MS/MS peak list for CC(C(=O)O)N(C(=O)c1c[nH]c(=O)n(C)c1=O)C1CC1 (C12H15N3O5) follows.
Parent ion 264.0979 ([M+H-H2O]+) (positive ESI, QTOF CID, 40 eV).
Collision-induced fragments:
      Peak        m/z      Abund
         1     68.997         63
         2     84.081       1000
         3    153.031        212
